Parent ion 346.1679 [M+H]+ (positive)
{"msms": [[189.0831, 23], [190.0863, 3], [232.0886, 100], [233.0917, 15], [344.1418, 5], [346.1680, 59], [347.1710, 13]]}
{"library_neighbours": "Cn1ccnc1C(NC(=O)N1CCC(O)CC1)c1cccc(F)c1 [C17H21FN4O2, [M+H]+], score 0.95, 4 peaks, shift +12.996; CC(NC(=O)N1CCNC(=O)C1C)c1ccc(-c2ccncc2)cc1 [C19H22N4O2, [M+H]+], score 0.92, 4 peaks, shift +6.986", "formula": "C17H20FN5O2", "fragments": "232.0886 C12H11FN3O+; 189.0831 C11H10FN2+", "smiles": "c1(F)cccc(C(NC(=O)N2CCNC(=O)CC2)c2nccn2C)c1", "name": "N-[(3-fluorophenyl)(1-methyl-1H-imidazol-2-yl)methyl]-5-oxo-1,4-diazepane-1-carboxamide", "instrument": "Bruker timsTOF Pro 2", "collision_energy": "20 eV", "ccs": "177.9"}
